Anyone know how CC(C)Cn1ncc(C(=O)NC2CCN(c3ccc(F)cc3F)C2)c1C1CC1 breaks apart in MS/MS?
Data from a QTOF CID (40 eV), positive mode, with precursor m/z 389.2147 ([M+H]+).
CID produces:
MZ = [80.0499, 107.0608, 135.0559, 163.1235, 191.1186]
intensity = [6.3, 39.5, 42.8, 49.3, 100.0]
